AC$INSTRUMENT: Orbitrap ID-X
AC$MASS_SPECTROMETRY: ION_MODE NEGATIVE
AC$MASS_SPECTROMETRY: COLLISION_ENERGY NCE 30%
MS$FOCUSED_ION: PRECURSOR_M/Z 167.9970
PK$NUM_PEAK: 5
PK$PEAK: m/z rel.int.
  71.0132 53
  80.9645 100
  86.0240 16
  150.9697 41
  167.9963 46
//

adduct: [M-H]-
fragments: 71.0132 C3H3O2-
formula: C3H7NO5S
rdbe: 1
class: Carboxylic acids and derivatives
np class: Amino acids and Peptides; Small peptides
groups: carboxylic acid, primary amine, sulfonic acid
name: L-Cysteic acid
smiles: OC(=O)C(N)CS(=O)(=O)O
reported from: Homo sapiens
